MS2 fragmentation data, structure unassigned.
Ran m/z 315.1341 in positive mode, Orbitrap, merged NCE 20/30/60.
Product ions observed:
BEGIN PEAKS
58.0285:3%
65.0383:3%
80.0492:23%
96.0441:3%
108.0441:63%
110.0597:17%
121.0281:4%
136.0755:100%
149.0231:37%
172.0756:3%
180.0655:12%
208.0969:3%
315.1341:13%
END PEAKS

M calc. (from [M+H]+): 315.1341 - 1.0073 = 314.1268 Da
24 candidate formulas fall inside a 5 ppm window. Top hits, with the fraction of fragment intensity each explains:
C17H18N2O4 +0.5 ppm, 100%
C10H18N8O2S -1.7 ppm, 99%
C14H19FN2O5 -3.1 ppm, 99%
C11H19N6O3P +3.8 ppm, 100%
Fragment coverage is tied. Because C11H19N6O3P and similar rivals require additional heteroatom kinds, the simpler C17H18N2O4 is chosen (+0.5 ppm; RDBE 10).
Annotated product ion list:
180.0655 C9H10NO3+, loss of C8H9NO
149.0231 C8H5O3+, loss of C9H14N2O
136.0755 C8H10NO+, loss of C9H9NO3
121.0281 C7H5O2+, loss of C10H14N2O2
110.0597 C6H8NO+, loss of C11H11NO3
108.0441 C6H6NO+, loss of C11H13NO3
80.0492 C5H6N+, loss of C12H13NO4
65.0383 C5H5+, loss of C12H14N2O4
Name: N-[(2-ETHOXYPYRIDIN-3-YL)METHYL]-N-METHYL-2H-1,3-BENZODIOXOLE-5-CARBOXAMIDE; Formula: C17H18N2O4; SMILES: CCOc1ncccc1CN(C)C(=O)c1ccc2c(c1)OCO2
